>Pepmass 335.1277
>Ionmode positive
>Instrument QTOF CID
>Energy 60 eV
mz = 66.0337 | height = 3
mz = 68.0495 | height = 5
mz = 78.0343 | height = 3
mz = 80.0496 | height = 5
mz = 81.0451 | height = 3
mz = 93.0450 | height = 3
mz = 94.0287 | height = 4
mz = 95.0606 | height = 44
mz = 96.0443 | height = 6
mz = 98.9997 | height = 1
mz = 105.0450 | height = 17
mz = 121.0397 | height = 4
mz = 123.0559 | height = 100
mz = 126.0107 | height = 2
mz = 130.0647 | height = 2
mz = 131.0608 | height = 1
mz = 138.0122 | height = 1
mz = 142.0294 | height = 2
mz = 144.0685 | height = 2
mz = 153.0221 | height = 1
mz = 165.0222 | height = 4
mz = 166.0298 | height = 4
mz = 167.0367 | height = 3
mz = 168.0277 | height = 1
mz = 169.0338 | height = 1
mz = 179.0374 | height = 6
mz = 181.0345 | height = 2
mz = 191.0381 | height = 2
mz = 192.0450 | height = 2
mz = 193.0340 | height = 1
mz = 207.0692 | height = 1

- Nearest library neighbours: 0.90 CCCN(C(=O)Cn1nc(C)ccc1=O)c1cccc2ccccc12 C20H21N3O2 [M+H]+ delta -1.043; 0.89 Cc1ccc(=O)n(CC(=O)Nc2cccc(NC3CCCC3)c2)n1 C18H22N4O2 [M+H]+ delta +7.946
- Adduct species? [M+H]+
- Which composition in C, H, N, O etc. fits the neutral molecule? C16H19ClN4O2
- Moieties: amide; aniline nitrogen; benzene ring; aryl chloride
- Suggested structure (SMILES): CCCNc1ccc(Cl)cc1NC(=O)Cn1nc(C)ccc1=O
